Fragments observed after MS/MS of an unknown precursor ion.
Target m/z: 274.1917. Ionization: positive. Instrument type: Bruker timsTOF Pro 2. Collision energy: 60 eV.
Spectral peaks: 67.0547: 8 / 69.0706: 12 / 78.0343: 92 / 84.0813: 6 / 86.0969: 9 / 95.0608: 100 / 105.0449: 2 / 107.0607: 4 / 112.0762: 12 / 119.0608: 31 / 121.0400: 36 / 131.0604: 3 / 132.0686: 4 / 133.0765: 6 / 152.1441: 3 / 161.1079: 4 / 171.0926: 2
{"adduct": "[M+H]+", "neutral_mass": "273.1841", "precursor_ion": "C16H24N3O+", "fragments": "119.0608 C7H7N2+, 112.0762 C6H10NO+, 95.0608 C5H7N2+, 78.0343 C5H4N+, 69.0706 C5H9+", "diagnostic_ions": "84.0813 = tetrahydropyridinium (piperidine type)", "formula": "C16H23N3O", "rdbe": "7", "groups": "amide, aniline nitrogen, pyridine, piperidine", "smiles": "O=C(C1CCC(Nc2ccccn2)C1)N1CCCCC1"}
